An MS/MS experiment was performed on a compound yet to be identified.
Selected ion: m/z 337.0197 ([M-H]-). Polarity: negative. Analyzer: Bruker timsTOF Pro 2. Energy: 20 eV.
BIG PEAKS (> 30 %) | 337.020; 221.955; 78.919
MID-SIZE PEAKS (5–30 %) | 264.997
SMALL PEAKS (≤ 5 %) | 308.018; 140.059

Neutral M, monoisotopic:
338.0266
Give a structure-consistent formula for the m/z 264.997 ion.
C11H10BrN2O-
Mass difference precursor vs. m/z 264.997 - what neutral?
C3H4O2
Any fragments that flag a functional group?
78.919 = bromide
Which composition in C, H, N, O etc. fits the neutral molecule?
C14H15BrN2O3
What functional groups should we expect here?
carboxylic acid, tertiary amine, benzene ring, aryl bromide
Structure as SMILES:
CN(CCC(=O)O)Cc1ncc(-c2ccccc2Br)o1
Title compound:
3-({[5-(2-bromophenyl)-1,3-oxazol-2-yl]methyl}(methyl)amino)propanoic acid
